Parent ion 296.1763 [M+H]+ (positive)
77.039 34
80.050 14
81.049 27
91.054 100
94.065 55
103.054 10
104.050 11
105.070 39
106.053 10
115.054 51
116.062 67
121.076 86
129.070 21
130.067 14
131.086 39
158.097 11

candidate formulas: C18H21N3O (+1.9 ppm), C16H26NO2P (-3.7 ppm), C10H25N5O3S (+4.1 ppm), C14H27ClFNO2 (-8.2 ppm), C15H25N3OS (-9.5 ppm); 16 CHNOPSFCl formulas within 10 ppm
formula: C18H21N3O
diagnostic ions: 91.054 = benzyl/tropylium, 77.039 = phenyl
rdbe: 10
groups: amide; benzene ring; pyrazole
smiles: n1cc2c([nH]1)C(NC(=O)c1cc(C)ccc1C1CC1)CCC2
instrument: Bruker timsTOF Pro 2
collision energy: 60 eV
ccs: 172.1
